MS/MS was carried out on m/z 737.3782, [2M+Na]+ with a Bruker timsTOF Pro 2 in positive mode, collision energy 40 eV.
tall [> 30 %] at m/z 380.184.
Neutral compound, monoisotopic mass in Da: 357.1940
Formula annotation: C21H27NO4
Looking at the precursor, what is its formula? C42H54N2NaO8+
Unsaturation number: 9
